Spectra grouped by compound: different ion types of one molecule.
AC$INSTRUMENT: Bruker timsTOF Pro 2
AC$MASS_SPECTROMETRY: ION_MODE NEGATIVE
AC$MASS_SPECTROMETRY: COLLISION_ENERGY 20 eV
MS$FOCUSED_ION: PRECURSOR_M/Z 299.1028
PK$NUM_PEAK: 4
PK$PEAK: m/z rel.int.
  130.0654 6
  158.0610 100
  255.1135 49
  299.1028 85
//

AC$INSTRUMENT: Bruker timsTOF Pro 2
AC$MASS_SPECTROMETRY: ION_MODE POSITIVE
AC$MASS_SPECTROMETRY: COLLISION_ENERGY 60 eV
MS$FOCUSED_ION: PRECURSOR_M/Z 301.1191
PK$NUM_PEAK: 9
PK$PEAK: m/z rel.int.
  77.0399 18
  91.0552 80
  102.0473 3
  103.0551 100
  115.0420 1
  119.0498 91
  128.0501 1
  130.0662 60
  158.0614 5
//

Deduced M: 300.1101 from 299.1028 as [M-H]-; 300.1118 from 301.1191 as [M+H]+.
{"formula": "C16H16N2O4", "fragments": "from the [M+H]+ precursor, 158.0614 C10H8NO+; 130.0662 C9H8N+; 91.0552 C7H7+; 77.0399 C6H5+", "name": "1-[5-(4-methylphenyl)-1,3-oxazole-4-carbonyl]pyrrolidine-3-carboxylic acid", "smiles": "Cc1ccc(-c2ocnc2C(=O)N2CCC(C(=O)O)C2)cc1"}
